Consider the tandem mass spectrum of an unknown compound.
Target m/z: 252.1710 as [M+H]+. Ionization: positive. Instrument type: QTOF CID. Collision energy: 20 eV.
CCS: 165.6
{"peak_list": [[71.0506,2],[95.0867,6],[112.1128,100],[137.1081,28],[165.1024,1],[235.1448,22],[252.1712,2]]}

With [M+H]+ as the ion type, we get M = 252.1710 - 1.0073 = 251.1637.
A 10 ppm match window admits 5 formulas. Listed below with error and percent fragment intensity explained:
C13H21N3O2 +1.4 ppm, 100%
C10H22FN3O3 -3.2 ppm, 78%
C8H22ClN7 +4.8 ppm, 76%
C11H26NO3P -5.2 ppm, 78%
On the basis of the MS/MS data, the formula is C13H21N3O2 (+1.4 ppm; 5 rings and double bonds).
Peak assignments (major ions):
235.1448 C13H19N2O2+, loss of ammonia (H3N)
137.1081 C8H13N2+, loss of C5H9NO2
112.1128 C7H14N+, loss of C6H8N2O2
95.0867 C7H11+, loss of C6H11N3O2
Fragment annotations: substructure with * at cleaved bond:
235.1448 *C1(c2noc(C3CCCO3)n2)CCCCCC1
112.1128 *C1(N)CCCCCC1
95.0867 *C1(*)CCCCCC1
Confirmed: C1CCCC(N)(c2noc(C3CCCO3)n2)CC1 (C13H21N3O2).
